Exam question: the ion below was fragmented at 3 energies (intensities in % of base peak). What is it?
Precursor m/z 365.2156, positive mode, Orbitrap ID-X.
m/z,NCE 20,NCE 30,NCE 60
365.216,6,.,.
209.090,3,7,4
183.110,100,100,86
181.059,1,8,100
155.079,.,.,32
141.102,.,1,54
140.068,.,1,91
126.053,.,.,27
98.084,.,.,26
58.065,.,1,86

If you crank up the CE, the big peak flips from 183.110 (C7H14F3N2+) to 181.059 (C6H8F3N2O+).
adduct	[M+H]+
fragments	183.110 C7H14F3N2+; 181.059 C6H8F3N2O+; 155.079 C5H10F3N2+; 141.102 C7H13N2O+; 140.068 C5H9F3N+; 126.053 C4H7F3N+; 98.084 C5H10N2+; 58.065 C3H8N+
formula	C16H27F3N4O2
smiles	CC(=O)N1CCC(CNC(=O)N2CCCN(CC(F)(F)F)CC2)CC1
